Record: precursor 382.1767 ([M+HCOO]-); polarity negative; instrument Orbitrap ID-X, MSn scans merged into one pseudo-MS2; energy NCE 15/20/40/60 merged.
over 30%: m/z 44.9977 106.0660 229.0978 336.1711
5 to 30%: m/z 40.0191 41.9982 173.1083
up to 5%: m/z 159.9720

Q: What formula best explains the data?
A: C20H23N3O2
Q: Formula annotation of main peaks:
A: 336.1711 C20H22N3O2-, 229.0978 C13H13N2O2-, 106.0660 C7H8N-, 41.9982 CNO-, 40.0191 C2H2N-
Q: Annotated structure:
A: Cc1ccc(N2CCC(NC(=O)Nc3ccccc3C)C2=O)cc1C
Q: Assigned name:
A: 3-[1-(3,4-DIMETHYLPHENYL)-2-OXOPYRROLIDIN-3-YL]-1-(2-METHYLPHENYL)UREA
